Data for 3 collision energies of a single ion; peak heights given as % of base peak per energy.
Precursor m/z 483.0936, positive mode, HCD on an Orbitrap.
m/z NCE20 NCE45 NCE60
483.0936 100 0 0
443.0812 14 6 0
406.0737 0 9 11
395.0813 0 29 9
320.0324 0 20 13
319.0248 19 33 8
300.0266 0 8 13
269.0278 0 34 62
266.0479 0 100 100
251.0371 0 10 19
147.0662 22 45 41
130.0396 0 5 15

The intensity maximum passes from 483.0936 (C23H15ClF3N6O+) at low energy to 266.0479 (C15H9ClN3+) at high energy.
ADDUCT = [M+H]+
FRAGMENTS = 443.0812 C23H13ClFN6O+, 319.0248 C16H7ClF3N2+, 266.0479 C15H9ClN3+, 251.0371 C15H8ClN2+, 147.0662 C7H7N4+, 130.0396 C7H4N3+
FORMULA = C23H14ClF3N6O
NAME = Seletalisib
SMILES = [O-][n+]1cccc(-c2nc3c(Cl)cccc3cc2C(Nc2ncnc3cccnc23)C(F)(F)F)c1
